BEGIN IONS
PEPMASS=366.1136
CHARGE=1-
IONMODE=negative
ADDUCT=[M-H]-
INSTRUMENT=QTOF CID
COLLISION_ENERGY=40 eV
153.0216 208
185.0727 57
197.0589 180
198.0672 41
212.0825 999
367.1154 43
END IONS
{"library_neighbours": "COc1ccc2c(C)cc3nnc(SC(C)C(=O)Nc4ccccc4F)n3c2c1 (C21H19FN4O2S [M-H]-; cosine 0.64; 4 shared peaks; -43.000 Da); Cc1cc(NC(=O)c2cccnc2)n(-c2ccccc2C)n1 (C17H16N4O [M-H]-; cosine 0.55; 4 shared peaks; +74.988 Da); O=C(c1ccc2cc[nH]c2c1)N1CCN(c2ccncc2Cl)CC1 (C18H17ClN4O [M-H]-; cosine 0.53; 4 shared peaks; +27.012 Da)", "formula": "C19H18ClN5O", "fragments": "212.0825 C12H10N3O-, 185.0727 C11H9N2O-, 153.0216 C7H6ClN2-", "groups": "amide, benzene ring, pyrazole, pyrimidine, aryl chloride", "name": "5-chloro-2-cyclopropyl-N-[2-methyl-5-(1-methyl-1H-pyrazol-5-yl)phenyl]pyrimidine-4-carboxamide", "smiles": "c1cnn(C)c1-c1ccc(C)c(NC(=O)c2nc(C3CC3)ncc2Cl)c1"}
